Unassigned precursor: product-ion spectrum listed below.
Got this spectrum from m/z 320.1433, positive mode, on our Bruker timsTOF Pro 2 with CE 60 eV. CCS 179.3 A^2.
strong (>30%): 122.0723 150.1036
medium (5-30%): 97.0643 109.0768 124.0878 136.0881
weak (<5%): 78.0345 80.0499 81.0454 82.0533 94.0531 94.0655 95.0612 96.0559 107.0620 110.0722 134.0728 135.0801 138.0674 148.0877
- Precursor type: [M+H]+
- From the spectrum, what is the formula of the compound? C16H21N3O2S
- List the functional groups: benzene ring
- Proposed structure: Cc1ccc(S(=O)(=O)Cc2nnc(C3CCC3)n2C)cc1C
